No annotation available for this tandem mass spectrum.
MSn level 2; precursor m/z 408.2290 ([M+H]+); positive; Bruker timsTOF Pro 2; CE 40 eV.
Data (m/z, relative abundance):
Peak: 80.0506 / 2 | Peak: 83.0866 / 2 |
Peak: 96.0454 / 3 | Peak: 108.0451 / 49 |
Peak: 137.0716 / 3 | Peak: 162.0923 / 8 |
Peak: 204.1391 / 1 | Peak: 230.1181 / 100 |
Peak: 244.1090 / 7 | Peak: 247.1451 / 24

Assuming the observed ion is [M+H]+, M is 408.2290 - 1.0073 = 407.2217 Da.
Within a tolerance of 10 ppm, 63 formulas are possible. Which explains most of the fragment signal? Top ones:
C17H29N9OS +0.4 ppm, 100%
C21H30FN3O4 -0.8 ppm, 100%
C24H29N3O3 +2.0 ppm, 100%
C14H27F2N9O3 +3.0 ppm, 100%
C19H30ClN7O +4.1 ppm, 100%
Result: C24H29N3O3 (+2.0 ppm, RDBE 12). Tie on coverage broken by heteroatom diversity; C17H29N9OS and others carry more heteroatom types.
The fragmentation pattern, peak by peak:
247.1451 C14H19N2O2+, loss of C10H11NO
244.1090 C13H14N3O2+, loss of C11H16O
230.1181 C14H16NO2+, loss of C10H14N2O
162.0923 C10H12NO+, loss of C14H18N2O2
108.0451 C6H6NO+, loss of C18H24N2O2
96.0454 C5H6NO+, loss of C19H24N2O2
Candidate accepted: O=C(NCc1ccc(OCC2CC2)nc1)c1cccc(NC(=O)C2CCCCC2)c1, C24H29N3O3.
Positional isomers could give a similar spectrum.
